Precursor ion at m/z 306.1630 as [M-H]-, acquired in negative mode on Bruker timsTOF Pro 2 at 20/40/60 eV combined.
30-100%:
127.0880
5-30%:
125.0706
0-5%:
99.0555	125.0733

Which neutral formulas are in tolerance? C18H26ClNO (-0.1 ppm), C17H26NO2P (+0.5 ppm), C13H23F2N3O3 (-1.5 ppm), C16H22FN3O2 (+2.2 ppm), C16H25N3OS (-5.1 ppm); 15 CHNOPSFCl formulas within 10 ppm. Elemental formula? C16H22FN3O2. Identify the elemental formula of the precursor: C16H21FN3O2-. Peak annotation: 127.0880 C6H11N2O-, 125.0706 C6H9N2O-, 99.0555 C4H7N2O-. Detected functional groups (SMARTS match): amide, urea, benzene ring, pyrrolidine, aryl fluoride. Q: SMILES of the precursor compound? CNC(=O)C1CCCN1C(=O)NCCCc1cccc(F)c1. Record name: N1-[3-(3-fluorophenyl)propyl]-N2-methylpyrrolidine-1,2-dicarboxamide.
